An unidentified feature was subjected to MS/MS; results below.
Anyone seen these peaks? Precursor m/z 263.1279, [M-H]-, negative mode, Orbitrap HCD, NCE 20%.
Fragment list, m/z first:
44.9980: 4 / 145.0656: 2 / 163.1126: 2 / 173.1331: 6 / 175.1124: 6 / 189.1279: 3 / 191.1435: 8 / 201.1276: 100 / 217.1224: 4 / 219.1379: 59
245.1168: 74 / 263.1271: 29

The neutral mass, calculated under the [M-H]- assumption, is 263.1279 + 1.0073 = 264.1352 Da.
Searched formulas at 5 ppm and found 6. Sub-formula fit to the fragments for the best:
C9H21N4O3P +0.2 ppm, 60%
C10H21ClN4O2 -0.5 ppm, 57%
C8H17FN6O3 +2.1 ppm, 36%
C15H20O4 -3.7 ppm, 100%
Scoring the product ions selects C15H20O4 (mass error -3.7 ppm, RDBE 6).
Assigned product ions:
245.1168 C15H17O3-, loss of water (H2O)
219.1379 C14H19O2-, loss of carbon dioxide (CO2)
217.1224 C14H17O2-, loss of formic acid (or H2O + CO) (CH2O2)
201.1276 C14H17O-, loss of CH2O3
191.1435 C13H19O-, loss of C2O3
175.1124 C12H15O-, loss of C3H4O3
173.1331 C13H17-, loss of C2H2O4
Candidate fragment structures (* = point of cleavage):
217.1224 *C(=O)C1=C(*)C(O)C2CC(C)(C)CC2=C(C)C1
191.1435 *C1=C(*)C(O)C2CC(C)(C)CC2=C(C)C1
What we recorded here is Blennin B, with formula C15H20O4 and SMILES CC1=C2CC(C)(C)CC2C(O)C2=C(C1)C(=O)OC2O.
Known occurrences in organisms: Lactarius blennius
